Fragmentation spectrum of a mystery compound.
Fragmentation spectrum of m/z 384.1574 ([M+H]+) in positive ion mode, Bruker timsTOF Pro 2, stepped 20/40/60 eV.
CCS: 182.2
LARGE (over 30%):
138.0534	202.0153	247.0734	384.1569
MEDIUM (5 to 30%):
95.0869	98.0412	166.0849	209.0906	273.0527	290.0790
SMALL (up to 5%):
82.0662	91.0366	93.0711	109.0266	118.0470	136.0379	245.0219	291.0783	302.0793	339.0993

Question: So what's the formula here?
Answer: C15H24F3N3O3S
Question: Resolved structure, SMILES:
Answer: CN(C)S(=O)(=O)C1CN(C(=O)NCC2=CCCCC2)CC1C(F)(F)F
